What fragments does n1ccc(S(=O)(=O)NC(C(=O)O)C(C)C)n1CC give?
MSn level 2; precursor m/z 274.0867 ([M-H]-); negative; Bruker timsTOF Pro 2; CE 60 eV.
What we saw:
67.030, int 26 / 68.050, int 4 / 77.965, int 100 / 82.041, int 9 / 127.992, int 3 / 146.003, int 43 / 174.035, int 6
